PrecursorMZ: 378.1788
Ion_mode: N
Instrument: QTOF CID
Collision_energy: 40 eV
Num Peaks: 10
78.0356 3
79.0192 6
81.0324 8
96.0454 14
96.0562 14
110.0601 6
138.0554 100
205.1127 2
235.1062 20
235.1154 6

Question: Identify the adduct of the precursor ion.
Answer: [M+HCOO]-
Question: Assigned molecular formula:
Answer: C16H23N5O3
Question: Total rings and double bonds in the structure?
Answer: 8
Question: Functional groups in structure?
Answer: amide; alcohol; tertiary amine; piperidine; furan
Question: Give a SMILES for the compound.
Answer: Cn1cnnc1CC1(O)CCCN(CC(=O)NCc2ccco2)C1
